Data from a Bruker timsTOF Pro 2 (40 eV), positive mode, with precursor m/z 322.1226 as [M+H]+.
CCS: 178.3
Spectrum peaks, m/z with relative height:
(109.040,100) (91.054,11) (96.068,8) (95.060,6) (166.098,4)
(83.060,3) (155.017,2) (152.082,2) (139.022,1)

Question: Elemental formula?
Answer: C15H19N3O3S
Question: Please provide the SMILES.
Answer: c1cnn(C)c1C(=O)NC(C)CS(=O)(=O)c1ccc(C)cc1
